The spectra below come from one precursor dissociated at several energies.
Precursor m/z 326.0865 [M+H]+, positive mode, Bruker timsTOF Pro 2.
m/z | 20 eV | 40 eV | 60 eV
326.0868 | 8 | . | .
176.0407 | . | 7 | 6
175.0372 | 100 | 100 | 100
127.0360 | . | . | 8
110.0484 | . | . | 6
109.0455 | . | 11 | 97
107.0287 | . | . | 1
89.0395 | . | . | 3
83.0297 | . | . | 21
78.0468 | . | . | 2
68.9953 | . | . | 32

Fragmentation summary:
175.0372 C8H6F3O+; 68.9953 CF3+
Formula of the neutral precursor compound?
C13H10F3N5O2
Give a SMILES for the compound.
Cn1ncc2c(=O)n(Cc3ccc(OC(F)(F)F)cc3)nnc21
